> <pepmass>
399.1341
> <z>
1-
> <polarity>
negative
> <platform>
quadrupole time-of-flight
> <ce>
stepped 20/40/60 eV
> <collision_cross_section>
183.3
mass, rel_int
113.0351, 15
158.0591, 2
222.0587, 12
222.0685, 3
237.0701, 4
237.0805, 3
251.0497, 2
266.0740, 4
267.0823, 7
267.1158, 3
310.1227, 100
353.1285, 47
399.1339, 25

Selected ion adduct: [M+HCOO]-
Peak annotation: 353.1285 C15H21N4O4S-, 310.1227 C14H20N3O3S-, 267.0823 C12H15N2O3S-, 237.0701 C11H13N2O2S-, 222.0587 C11H12NO2S-, 113.0351 C4H5N2O2-
State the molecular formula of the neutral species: C15H22N4O4S
Give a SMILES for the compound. CC(NC(N)=O)C(=O)N1CCc2c(cccc2S(=O)(=O)N(C)C)C1
Which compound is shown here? [(2S)-1-[5-(dimethylsulfamoyl)-1,2,3,4-tetrahydroisoquinolin-2-yl]-1-oxopropan-2-yl]urea
